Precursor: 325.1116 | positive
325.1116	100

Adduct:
[M+H]+
Which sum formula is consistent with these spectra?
C17H16N4OS
Instrument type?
Orbitrap ID-X
Collision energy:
NCE 20%
